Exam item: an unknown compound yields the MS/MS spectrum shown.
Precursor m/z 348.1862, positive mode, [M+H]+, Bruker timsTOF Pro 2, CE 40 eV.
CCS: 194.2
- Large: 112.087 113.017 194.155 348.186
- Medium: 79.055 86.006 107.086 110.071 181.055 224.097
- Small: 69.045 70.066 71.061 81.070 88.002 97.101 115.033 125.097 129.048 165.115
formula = C17H25N5OS
smiles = Cc1cn2nc(N3CCN(C(=O)CCC4CCCC4)CC3)sc2n1
